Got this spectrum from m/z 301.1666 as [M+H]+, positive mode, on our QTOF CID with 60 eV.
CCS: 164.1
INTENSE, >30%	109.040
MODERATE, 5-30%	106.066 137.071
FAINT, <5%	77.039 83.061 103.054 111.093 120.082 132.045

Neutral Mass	300.1586
Precursor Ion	C16H21N4O2+
Formula	C16H20N4O2
Smiles	CCn1nc(C)cc1C(=O)Nc1ccc(CCC(N)=O)cc1
